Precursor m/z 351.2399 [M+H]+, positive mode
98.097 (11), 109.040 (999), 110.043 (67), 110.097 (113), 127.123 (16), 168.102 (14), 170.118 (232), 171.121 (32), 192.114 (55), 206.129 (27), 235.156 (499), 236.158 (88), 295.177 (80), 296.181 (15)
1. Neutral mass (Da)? 350.2318
2. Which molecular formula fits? C18H30N4O3
3. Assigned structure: C1CN(CCC(=O)OC(C)(C)C)CCC1CNC(=O)c1cnn(C)c1
4. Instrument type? Bruker timsTOF Pro 2
5. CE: 40 eV
6. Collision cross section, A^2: 192.6
